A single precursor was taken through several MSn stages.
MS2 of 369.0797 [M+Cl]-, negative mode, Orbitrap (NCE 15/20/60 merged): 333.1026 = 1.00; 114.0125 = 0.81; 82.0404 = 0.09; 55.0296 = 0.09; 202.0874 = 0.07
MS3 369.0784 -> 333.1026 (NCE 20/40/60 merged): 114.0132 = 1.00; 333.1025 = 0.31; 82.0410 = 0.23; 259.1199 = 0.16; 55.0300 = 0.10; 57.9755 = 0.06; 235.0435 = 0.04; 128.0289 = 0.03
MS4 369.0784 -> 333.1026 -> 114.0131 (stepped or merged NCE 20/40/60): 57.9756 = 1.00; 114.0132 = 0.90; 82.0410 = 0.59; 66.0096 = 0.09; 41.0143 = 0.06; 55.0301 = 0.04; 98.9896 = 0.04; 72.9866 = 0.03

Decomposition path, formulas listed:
C15H18ClN4O3S- -(ClH)-> C15H17N4O3S- -(C12H13NO3)-> C3H4N3S-
What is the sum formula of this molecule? C15H18N4O3S
Tentative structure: O=C(CSc1nncn1C)Nc1cccc(C(=O)OC(C)C)c1
